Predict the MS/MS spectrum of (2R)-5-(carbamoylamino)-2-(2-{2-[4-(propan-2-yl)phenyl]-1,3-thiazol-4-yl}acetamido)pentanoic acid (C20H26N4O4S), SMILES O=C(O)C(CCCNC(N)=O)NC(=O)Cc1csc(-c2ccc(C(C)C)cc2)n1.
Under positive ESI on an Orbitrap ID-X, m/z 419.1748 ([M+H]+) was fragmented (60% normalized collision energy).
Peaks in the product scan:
216.0842 100 C13H14NS+
70.9946 22
70.0647 16 C4H8N+
146.0961 15
244.0790 13 C14H14NOS+
174.0371 4 C10H8NS+
113.0706 3 C5H9N2O+
202.0318 3 C11H8NOS+
243.0954 2 C14H15N2S+
114.0548 2 C5H8NO2+
